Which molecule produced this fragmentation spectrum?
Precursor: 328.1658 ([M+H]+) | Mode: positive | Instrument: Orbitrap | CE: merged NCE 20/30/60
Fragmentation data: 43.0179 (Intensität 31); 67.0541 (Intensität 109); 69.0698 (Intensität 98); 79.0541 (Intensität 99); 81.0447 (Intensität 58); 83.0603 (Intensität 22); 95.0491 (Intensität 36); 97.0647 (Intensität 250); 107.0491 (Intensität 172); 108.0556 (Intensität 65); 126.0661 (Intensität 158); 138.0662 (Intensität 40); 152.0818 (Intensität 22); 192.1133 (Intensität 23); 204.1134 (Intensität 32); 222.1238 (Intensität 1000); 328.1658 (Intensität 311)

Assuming [M+H]+, subtracting the adduct gives 328.1658 - 1.0073 = 327.1585 Da for the neutral.
Searched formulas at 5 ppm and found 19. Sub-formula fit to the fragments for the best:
C18H21N3O3 +0.7 ppm, 100%
C11H21N9OS -1.4 ppm, 100%
C15H22FN3O4 -2.8 ppm, 100%
C13H22ClN7O +3.3 ppm, 100%
C12H22N7O2P +3.9 ppm, 100%
Fragment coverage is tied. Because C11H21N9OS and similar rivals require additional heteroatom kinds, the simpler C18H21N3O3 is chosen (+0.7 ppm; RDBE 10).
Product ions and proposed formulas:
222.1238 C11H16N3O2+, loss of C7H6O
126.0661 C5H8N3O+, loss of C13H14O2
107.0491 C7H7O+, loss of C11H15N3O2
97.0647 C6H9O+, loss of C12H13N3O2
79.0541 C6H7+, loss of C12H15N3O3
69.0698 C5H9+, loss of C13H13N3O3
67.0541 C5H7+, loss of C13H15N3O3
Solution: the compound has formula C18H21N3O3 and SMILES O1CCC2(CC1)CN(c1nccc(CO)n1)Cc1ccccc1O2.
